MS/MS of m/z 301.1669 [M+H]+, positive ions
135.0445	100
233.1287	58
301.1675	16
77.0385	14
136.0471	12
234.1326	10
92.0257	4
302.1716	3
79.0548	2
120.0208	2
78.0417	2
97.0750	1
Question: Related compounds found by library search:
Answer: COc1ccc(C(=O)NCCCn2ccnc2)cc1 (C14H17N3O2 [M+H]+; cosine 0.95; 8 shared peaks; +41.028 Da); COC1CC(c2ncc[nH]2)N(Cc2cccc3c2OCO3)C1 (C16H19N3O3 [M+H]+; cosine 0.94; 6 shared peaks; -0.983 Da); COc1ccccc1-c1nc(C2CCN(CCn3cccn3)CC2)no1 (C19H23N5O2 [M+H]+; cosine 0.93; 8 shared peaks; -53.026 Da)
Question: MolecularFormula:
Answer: C16H20N4O2
Question: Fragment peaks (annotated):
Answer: 233.1287 C13H17N2O2+; 135.0445 C8H7O2+; 77.0385 C6H5+
Question: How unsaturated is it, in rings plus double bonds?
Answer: 9
Question: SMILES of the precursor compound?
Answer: COc1ccccc1C(=O)N1CCN(C)C(c2ncc[nH]2)C1
Question: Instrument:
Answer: Bruker timsTOF Pro 2
Question: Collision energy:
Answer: 20/40/60 eV combined
Question: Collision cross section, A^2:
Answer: 166.9
